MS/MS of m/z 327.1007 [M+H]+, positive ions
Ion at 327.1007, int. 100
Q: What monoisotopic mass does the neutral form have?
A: 326.0934
Q: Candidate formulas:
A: C17H15ClN4O (0.0 ppm), C16H15N4O2P (+0.5 ppm), C8H17F3N2O8 (-0.8 ppm), C11H16F2N2O7 (+2.7 ppm), C11H19FN2O6S (-4.2 ppm); 38 CHNOPSFCl formulas within 5 ppm
Q: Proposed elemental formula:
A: C17H15ClN4O
Q: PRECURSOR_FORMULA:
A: C17H16ClN4O+
Q: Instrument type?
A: Orbitrap ID-X
Q: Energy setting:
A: NCE 20
